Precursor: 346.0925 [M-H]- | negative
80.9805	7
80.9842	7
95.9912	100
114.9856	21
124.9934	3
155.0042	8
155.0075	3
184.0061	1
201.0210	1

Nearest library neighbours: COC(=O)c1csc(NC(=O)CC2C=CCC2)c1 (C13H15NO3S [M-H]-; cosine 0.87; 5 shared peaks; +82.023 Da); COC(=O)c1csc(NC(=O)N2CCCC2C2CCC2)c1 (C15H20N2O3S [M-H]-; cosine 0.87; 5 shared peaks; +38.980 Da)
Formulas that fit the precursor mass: C18H16ClF2N3 (-0.9 ppm), C18H18FNO3S (+1.8 ppm), C13H22ClN5S2 (-2.1 ppm), C15H23Cl2N3S (+2.3 ppm), C8H13F4N7O4 (+9.4 ppm); 83 CHNOPSFCl formulas within 10 ppm
What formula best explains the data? C18H18FNO3S
What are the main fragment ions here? 155.0042 C6H5NO2S-; 95.9912 C4H2NS-; 80.9805 C4HS-
Total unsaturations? 10
Proposed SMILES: COC(=O)c1csc(NC(=O)C2(c3ccc(F)cc3)CCCC2)c1
Which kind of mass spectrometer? Bruker timsTOF Pro 2
Energy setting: 60 eV
CCS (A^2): 185.5
